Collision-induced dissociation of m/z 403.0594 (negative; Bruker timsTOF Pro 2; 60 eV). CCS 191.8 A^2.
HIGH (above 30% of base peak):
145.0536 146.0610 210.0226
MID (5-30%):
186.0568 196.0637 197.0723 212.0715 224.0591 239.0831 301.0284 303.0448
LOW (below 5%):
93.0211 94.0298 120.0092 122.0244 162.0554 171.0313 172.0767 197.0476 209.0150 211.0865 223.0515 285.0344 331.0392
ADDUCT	[M-H]-
FORMULA	C18H16N2O7S
SMILES	CN1C(=O)Cc2cc(S(=O)(=O)Nc3cc4c(cc3C(=O)O)OCCO4)ccc21
NAME	7-(1-methyl-2-oxo-2,3-dihydro-1H-indole-5-sulfonamido)-2,3-dihydro-1,4-benzodioxine-6-carboxylic acid
